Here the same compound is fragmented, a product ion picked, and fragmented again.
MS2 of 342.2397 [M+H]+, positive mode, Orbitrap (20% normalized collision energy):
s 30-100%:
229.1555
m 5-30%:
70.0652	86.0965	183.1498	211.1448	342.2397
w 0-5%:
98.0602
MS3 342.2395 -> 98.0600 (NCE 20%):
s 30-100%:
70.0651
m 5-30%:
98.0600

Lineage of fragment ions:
C17H32N3O4+ -(C12H24N2O3)-> C5H8NO+
Question: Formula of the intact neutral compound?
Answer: C17H31N3O4
Question: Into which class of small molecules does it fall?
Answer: Organic acids and derivatives > Carboxylic acids and derivatives > Amino acids, peptides, and analogues
Question: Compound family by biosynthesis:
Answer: Amino acids and Peptides; Small peptides; Dipeptides
Question: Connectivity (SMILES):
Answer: CCC(C)C(N)C(=O)N1CCCC1C(=O)NC(C(=O)O)C(C)CC
Question: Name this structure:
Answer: diprotin A
Question: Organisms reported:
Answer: Bacillus cereus
